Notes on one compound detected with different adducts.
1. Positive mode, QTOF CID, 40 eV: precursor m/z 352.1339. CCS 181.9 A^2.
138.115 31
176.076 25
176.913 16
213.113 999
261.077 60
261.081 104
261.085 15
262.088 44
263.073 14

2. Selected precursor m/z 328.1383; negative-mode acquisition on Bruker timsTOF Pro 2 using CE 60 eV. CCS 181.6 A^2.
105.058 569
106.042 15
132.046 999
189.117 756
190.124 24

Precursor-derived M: 329.1447 from 352.1339 as [M+Na]+; 329.1456 from 328.1383 as [M-H]-.
- Determine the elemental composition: C19H23NO2S
- Which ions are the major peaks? from the [M-H]- precursor, 189.117 C12H15NO-, 132.046 C8H6NO-, 105.058 C7H7N-
- Tentative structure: CCC(C)C(=O)Nc1cccc(CS(=O)Cc2ccccc2)c1
